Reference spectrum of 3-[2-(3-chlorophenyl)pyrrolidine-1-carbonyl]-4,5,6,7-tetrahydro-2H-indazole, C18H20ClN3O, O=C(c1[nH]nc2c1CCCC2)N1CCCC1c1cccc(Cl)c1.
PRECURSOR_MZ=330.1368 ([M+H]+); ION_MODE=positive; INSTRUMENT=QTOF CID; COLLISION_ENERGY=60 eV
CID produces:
MZ = 77.039 RelativeIntensity = 60; MZ = 91.055 RelativeIntensity = 24; MZ = 94.066 RelativeIntensity = 51; MZ = 115.054 RelativeIntensity = 20; MZ = 121.040 RelativeIntensity = 67; MZ = 121.076 RelativeIntensity = 24; MZ = 125.016 RelativeIntensity = 29; MZ = 128.062 RelativeIntensity = 23; MZ = 129.070 RelativeIntensity = 40; MZ = 130.078 RelativeIntensity = 41; MZ = 149.071 RelativeIntensity = 1000
